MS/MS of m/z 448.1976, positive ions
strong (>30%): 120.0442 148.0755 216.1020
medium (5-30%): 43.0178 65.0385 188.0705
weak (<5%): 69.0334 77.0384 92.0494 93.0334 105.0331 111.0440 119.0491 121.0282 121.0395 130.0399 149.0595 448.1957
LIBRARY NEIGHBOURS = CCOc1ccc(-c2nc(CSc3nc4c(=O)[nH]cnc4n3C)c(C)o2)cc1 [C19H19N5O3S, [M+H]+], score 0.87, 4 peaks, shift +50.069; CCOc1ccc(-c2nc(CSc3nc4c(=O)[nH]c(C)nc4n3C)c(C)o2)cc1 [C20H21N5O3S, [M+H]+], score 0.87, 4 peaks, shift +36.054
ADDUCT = [M+H]+
CANDIDATE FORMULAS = C24H25N5O4 (-0.7 ppm), C11H27ClF5N9O2 (+1.5 ppm), C18H36Cl2FN3O2S (+3.1 ppm); 76 CHNOPSFCl formulas within 5 ppm
FORMULA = C24H25N5O4
FRAGMENTS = 216.1020 C13H14NO2+; 188.0705 C11H10NO2+; 148.0755 C9H10NO+; 120.0442 C7H6NO+; 92.0494 C6H6N+; 65.0385 C5H5+; 43.0178 C2H3O+
RDBE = 15
SMILES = CCOc1ccc(-c2nc(Cn3nnc(C(=O)Nc4ccccc4OC)c3C)c(C)o2)cc1
INSTRUMENT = Orbitrap ID-X, MSn scans merged into one pseudo-MS2
COLLISION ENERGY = merged NCE 15/20/40/60
